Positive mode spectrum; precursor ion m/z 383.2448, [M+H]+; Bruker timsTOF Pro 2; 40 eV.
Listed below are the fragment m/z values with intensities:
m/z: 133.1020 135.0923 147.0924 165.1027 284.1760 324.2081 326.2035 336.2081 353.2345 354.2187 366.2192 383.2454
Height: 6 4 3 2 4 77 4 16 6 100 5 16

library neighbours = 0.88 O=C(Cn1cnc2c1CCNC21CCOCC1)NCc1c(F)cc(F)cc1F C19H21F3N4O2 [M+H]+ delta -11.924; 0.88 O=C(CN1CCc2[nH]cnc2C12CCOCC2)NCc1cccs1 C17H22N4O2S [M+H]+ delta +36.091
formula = C22H30N4O2
precursor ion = C22H31N4O2+
fragments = 354.2187 C21H28N3O2+, 353.2345 C21H29N4O+, 336.2081 C21H26N3O+, 324.2081 C20H26N3O+, 133.1020 C10H13+
smiles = Cc1cccc(C)c1CCNC(=O)Cn1cnc2c1CCNC21CCOCC1
name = N-[2-(2,6-dimethylphenyl)ethyl]-2-{1,5,6,7-tetrahydrospiro[imidazo[4,5-c]pyridine-4,4'-oxan]-1-yl}acetamide
